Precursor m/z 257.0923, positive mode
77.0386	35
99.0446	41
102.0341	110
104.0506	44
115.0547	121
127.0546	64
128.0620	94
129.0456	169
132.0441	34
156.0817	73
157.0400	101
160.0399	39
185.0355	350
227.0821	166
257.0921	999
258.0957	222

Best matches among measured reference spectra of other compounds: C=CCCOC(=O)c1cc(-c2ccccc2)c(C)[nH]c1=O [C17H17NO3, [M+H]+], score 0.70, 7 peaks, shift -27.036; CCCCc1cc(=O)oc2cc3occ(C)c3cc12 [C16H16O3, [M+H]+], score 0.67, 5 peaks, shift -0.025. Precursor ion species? [M+H]+. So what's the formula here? C14H12N2O3. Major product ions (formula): 227.0821 C13H11N2O2+, 185.0355 C10H5N2O2+, 157.0400 C9H5N2O+, 77.0386 C6H5+. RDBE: 10. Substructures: benzene ring, furan. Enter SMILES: c1ccc2oc(-c3noc(C4CCOC4)n3)cc2c1. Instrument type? Bruker timsTOF Pro 2. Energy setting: 20/40/60 eV combined. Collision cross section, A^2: 154.4.
